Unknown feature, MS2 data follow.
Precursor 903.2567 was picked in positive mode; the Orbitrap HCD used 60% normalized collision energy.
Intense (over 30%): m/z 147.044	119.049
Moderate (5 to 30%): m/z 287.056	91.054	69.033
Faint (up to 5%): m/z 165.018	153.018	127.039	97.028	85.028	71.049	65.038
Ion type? [M+H]+. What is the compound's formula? C42H46O22. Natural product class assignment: Shikimates and Phenylpropanoids; Flavonoids. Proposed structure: CC1OC(OC2C(Oc3c(-c4ccc(O)cc4)oc4cc(OC5OC(CO)C(O)C(O)C5OC(=O)C=Cc5ccc(O)cc5)cc(O)c4c3=O)OC(CO)C(O)C2O)C(O)C(O)C1O. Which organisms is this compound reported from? Allium ursinum.
